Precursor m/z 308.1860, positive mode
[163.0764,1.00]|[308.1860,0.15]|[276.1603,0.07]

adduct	[M+H]+
candidate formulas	C17H25NO4 (+1.2 ppm), C11H26N5O3P (+4.5 ppm), C15H30FNS2 (-5.4 ppm), C17H26ClN3 (-9.1 ppm); 16 CHNOPSFCl formulas within 10 ppm
formula	C17H25NO4
neutral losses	CH4O (methanol) to 276.1603
name	(2S,4S)-4-methoxy-1-(4-methoxy-3,5-dimethylbenzoyl)-2-(methoxymethyl)pyrrolidine
smiles	COCC1CC(OC)CN1C(=O)c1cc(C)c(OC)c(C)c1
instrument	Bruker timsTOF Pro 2
collision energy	20 eV
ccs	175.1
